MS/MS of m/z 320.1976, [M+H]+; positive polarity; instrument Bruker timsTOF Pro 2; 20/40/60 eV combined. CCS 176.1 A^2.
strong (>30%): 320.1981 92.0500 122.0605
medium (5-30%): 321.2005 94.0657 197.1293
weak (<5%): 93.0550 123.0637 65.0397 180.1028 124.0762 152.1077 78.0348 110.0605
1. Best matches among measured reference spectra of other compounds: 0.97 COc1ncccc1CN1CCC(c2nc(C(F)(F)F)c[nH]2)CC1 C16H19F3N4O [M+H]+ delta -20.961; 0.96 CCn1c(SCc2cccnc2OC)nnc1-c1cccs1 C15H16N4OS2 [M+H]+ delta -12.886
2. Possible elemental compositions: C10H25N9OS (+0.1 ppm), C17H25N3O3 (+2.3 ppm), C12H26ClN7O (+5.0 ppm), C17H28ClF2N (+7.8 ppm); 17 CHNOPSFCl formulas within 10 ppm
3. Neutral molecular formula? C17H25N3O3
4. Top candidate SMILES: C(c1cccnc1OC)N1CCC(C2OCCC2C(N)=O)CC1
